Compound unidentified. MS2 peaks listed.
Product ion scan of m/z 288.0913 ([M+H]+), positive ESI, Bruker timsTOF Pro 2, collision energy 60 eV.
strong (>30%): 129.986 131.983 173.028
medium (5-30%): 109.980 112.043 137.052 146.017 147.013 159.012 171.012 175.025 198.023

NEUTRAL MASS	287.0837
PRECURSOR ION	C12H16ClFN3O2+
FRAGMENTS	173.028 C7H7ClFN2+, 137.052 C7H6FN2+, 129.986 C5H2ClFN+
FORMULA	C12H15ClFN3O2
RDBE	6
GROUPS	ester, methoxy, tertiary amine, pyridine, piperazine, aryl fluoride, aryl chloride
SMILES	c1nc(N2CCN(CC(=O)OC)CC2)c(F)cc1Cl
